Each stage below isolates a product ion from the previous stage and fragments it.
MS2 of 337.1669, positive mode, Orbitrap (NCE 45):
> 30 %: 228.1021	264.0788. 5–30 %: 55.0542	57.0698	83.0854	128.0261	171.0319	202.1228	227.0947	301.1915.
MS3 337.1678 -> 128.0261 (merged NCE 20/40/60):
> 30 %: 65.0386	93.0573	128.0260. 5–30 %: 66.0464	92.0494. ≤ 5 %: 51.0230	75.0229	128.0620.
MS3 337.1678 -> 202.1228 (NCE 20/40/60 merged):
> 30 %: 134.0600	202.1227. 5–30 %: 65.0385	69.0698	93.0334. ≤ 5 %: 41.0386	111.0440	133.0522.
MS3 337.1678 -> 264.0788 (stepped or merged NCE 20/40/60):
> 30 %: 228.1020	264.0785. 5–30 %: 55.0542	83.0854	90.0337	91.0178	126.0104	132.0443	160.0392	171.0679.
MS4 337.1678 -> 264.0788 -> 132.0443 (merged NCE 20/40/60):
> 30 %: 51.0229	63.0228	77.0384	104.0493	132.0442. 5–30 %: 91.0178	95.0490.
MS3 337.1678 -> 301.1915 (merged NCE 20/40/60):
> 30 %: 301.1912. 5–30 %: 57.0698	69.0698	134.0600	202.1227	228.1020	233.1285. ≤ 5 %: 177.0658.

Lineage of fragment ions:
C18H26ClN2O2+ -(C12H19NO2)-> C6H7ClN+
C18H26ClN2O2+ -(C5H10ClNO)-> C13H16NO+
C18H26ClN2O2+ -(C4H11N)-> C14H15ClNO2+ -(C6H9ClO)-> C8H6NO+
C18H26ClN2O2+ -(ClH)-> C18H25N2O2+
{"adduct": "[M+H]+", "formula": "C18H25ClN2O2", "smiles": "CC(C)CNC(=O)c1ccc(Cl)c(NC(=O)CC2CCCC2)c1", "name": "4-chloro-3-[(cyclopentylacetyl)amino]-N-isobutylbenzamide"}
